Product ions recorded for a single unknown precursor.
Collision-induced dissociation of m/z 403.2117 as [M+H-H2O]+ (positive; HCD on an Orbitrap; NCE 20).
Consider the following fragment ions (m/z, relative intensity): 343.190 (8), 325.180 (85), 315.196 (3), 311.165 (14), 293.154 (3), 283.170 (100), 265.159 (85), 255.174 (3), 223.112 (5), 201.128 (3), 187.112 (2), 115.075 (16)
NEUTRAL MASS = 420.2148
PRECURSOR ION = C23H31O6+
FRAGMENTS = 343.190 C21H27O4+, 325.180 C21H25O3+, 311.165 C20H23O3+, 283.170 C19H23O2+, 265.159 C19H21O+, 223.112 C16H15O+, 201.128 C14H17O+, 115.075 C6H11O2+
NEUTRAL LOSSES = C2H4O2 (acetic acid) to 343.190
FORMULA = C23H32O7
RDBE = 8
CLASS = Prenol lipids / Diterpenoids
GROUPS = ester; phenol; alcohol; methoxy; benzene ring
SMILES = C1CC(C)(C(=O)OC)C2C(OC(C)=O)C(O)c3cc(C(C)C)cc(O)c3C2(C)C1O
